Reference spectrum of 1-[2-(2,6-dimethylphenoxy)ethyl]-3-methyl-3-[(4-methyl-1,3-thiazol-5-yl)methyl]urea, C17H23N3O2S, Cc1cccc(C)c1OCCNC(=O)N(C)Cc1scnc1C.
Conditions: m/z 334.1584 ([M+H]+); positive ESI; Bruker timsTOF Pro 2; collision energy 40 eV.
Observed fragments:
# ProductMz;abundance;Annotation
82.066;4;
85.012;9;
100.022;24;C4H6NS+
101.072;15;C4H9N2O+
102.038;14;
109.077;3;
112.022;100;C5H6NS+
113.030;54;C5H7NS+
125.071;6;
141.049;26;C6H9N2S+
